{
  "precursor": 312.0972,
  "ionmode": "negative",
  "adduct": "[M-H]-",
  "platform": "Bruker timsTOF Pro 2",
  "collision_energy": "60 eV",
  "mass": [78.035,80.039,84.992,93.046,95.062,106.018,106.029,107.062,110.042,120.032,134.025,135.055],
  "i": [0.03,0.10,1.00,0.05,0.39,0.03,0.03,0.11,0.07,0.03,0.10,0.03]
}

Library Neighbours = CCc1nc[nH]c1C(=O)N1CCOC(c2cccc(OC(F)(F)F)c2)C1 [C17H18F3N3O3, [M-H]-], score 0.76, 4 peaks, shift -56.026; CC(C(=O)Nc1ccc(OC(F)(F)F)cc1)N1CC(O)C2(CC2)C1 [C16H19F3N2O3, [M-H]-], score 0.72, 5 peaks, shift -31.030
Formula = C14H14F3N3O2
Fragments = 107.062 C6H7N2-, 95.062 C5H7N2-, 84.992 CF3O-
Smiles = CCc1nccn1CC(=O)Nc1ccc(OC(F)(F)F)cc1
Name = 2-(2-ethyl-1H-imidazol-1-yl)-N-[4-(trifluoromethoxy)phenyl]acetamide
